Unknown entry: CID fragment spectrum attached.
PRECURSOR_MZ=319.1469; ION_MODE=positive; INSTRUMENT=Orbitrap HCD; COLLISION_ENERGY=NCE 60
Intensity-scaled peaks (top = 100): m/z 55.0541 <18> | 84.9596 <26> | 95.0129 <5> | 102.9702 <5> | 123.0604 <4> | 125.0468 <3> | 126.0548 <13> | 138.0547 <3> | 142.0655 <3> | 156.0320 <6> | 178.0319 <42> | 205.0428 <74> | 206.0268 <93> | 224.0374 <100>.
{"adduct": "[M+H]+", "neutral_mass": "318.1402", "precursor_ion": "C17H23N2O2S+", "fragments": "206.0268 C10H8NO2S+, 205.0428 C10H9N2OS+, 178.0319 C9H8NOS+", "formula": "C17H22N2O2S", "rdbe": "8", "groups": "amide, pyridine, thiophene", "name": "N-CYCLOHEPTYL-2,5-DIMETHYL-4-OXO-4H,5H-THIENO[3,2-C]PYRIDINE-3-CARBOXAMIDE", "smiles": "C1CCCCCC1NC(=O)c1c(C)sc2ccn(C)c(=O)c12"}
